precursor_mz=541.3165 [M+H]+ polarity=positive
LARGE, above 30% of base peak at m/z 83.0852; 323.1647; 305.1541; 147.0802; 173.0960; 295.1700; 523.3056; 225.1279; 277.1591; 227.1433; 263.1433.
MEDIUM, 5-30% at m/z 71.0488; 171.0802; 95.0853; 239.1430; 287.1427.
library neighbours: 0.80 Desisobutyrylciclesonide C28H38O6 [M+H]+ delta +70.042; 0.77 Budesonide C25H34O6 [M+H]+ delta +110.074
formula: C32H44O7
fragments: 323.1647 C21H23O3+; 305.1541 C21H21O2+; 83.0852 C6H11+
instrument: Orbitrap ID-X
collision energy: NCE 20%
